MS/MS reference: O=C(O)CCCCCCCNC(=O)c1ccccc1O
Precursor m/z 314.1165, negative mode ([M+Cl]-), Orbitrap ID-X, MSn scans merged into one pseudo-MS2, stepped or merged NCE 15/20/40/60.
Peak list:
strong (>30%): 278.1387 [C15H20NO4-]
medium (5-30%): 260.1282 [C15H18NO3-] 93.0345 [C6H5O-] 118.0298 [C7H4NO-] 158.1187 [C8H16NO2-]
weak (<5%): 154.0871
